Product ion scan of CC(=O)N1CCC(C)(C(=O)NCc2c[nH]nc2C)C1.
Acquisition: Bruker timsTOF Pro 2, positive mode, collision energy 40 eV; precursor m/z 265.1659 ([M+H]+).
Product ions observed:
large [over 30%]: 84.081 [C5H10N+] / 95.061 [C5H7N2+]. medium [5 to 30%]: 126.092 [C7H12NO+]. small [up to 5%]: 68.050 [C4H6N+] / 112.076 [C6H10NO+] / 129.103 [C6H13N2O+].
Ion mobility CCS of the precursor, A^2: 158.1
